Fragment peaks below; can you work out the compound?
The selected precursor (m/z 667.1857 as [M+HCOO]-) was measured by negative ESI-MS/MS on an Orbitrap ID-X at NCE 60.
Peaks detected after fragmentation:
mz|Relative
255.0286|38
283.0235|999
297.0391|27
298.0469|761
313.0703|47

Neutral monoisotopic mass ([M+HCOO]-): 667.1857 - 44.9982 = 622.1875 Da
Q: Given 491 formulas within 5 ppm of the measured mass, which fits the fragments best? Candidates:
C33H25F3N8S 0.0 ppm, 100%
C32H28Cl2N10 -0.1 ppm, 100%
C33H34O10S +0.4 ppm, 100%
C29H34O15 -3.7 ppm, 100%
Rather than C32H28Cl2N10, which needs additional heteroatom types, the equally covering C29H34O15 is selected (-3.7 ppm, RDBE 13).
So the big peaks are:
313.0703 C17H13O6-, loss of C13H22O11
298.0469 C16H10O6-, loss of C14H25O11
Substructures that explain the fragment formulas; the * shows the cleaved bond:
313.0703 *Oc1cc2oc(-c3ccc(OC)cc3)cc(=O)c2c(O)c1OC
What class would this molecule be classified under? Flavonoids / Flavonoid glycosides
Identified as Pectolinarin (C29H34O15); SMILES: COc1ccc(-c2cc(=O)c3c(O)c(OC)c(OC4OC(COC5OC(C)C(O)C(O)C5O)C(O)C(O)C4O)cc3o2)cc1
